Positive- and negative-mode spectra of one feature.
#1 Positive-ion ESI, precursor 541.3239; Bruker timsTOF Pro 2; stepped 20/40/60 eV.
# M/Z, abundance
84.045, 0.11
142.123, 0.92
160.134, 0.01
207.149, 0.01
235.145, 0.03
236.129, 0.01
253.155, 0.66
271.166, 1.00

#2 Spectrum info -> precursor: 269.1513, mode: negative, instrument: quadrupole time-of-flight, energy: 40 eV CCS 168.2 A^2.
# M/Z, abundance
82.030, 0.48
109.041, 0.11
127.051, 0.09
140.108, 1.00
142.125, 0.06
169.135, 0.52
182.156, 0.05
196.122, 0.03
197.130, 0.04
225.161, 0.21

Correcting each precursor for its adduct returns 270.1583 from 541.3239 as [2M+H]+, 270.1586 from 269.1513 as [M-H]-.
Proposed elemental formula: C13H22N2O4. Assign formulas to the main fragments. from the [2M+H]+ precursor, 271.166 C13H23N2O4+, 253.155 C13H21N2O3+, 235.145 C13H19N2O2+, 142.123 C8H16NO+, 84.045 C4H6NO+. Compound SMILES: CC(C)CC(CNC(=O)C1CCC(=O)N1)CC(=O)O. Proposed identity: (3S)-5-methyl-3-{[(5-oxopyrrolidin-2-yl)formamido]methyl}hexanoic acid.
